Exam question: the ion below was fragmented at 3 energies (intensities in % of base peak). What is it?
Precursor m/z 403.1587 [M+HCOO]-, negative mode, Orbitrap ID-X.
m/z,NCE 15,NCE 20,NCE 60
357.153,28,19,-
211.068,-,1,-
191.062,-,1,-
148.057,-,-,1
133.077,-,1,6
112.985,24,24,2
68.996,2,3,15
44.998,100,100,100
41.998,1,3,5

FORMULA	C19H20F2N4O
SMILES	O=C(NCCc1cnc(C2CC2)nc1)N1CCc2c(F)ccc(F)c2C1
